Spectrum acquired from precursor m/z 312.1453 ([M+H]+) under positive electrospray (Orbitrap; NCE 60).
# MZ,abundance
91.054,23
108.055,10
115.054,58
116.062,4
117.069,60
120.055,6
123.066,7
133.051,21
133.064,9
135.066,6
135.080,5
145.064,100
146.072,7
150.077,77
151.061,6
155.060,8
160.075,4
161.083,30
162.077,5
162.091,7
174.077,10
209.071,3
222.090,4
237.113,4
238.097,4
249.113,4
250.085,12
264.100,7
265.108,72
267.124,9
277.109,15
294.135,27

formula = C16H17N5O2
precursor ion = C16H18N5O2+
fragments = 265.108 C15H13N4O+; 150.077 C6H8N5+; 145.064 C10H9O+; 117.069 C9H9+; 115.054 C9H7+
smiles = Cn1cnc2c(NCC(O)c3ccc4c(c3)CCO4)ncnc21
